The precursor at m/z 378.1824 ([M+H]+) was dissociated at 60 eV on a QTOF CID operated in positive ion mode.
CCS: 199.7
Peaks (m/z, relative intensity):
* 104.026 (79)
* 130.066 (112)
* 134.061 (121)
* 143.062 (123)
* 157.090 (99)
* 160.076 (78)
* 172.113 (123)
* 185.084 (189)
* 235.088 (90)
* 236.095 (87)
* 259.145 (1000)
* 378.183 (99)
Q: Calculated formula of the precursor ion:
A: C22H24N3O3+
Q: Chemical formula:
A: C22H23N3O3
Q: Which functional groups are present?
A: amide; alcohol; benzene ring; piperidine; pyrimidine
Q: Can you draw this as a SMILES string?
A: Cc1nc2ccccc2c(=O)n1-c1ccc(C(=O)N2CCCC(C)(O)C2)cc1
